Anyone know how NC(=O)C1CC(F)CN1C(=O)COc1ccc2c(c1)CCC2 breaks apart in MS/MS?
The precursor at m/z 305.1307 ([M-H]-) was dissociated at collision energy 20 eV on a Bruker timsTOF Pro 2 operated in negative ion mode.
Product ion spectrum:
{"data": [[133.065,100,"C9H9O-"],[151.052,75,"C7H7N2O2-"],[285.124,26,"C16H17N2O3-"],[171.057,17,"C7H8FN2O2-"],[84.010,2]]}
